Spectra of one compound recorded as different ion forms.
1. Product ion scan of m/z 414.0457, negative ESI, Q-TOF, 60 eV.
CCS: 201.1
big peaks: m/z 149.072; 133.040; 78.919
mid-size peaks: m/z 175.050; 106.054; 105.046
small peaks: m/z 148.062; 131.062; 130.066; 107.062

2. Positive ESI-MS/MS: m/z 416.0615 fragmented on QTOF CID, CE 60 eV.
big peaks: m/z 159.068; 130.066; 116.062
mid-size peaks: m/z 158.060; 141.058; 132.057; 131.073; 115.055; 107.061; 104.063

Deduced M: 415.0530 from 414.0457 as [M-H]-, 415.0542 from 416.0615 as [M+H]+.
Question: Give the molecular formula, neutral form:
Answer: C19H18BrN3O3
Question: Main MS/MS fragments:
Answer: from the [M+H]+ precursor, 159.068 C10H9NO+, 131.073 C9H9N+, 130.066 C9H8N+, 116.062 C9H8+, 107.061 C6H7N2+
Question: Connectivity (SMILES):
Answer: CC(=O)Nc1ccc(NC(=O)C(=O)N2CCc3cc(Br)ccc3C2)cc1
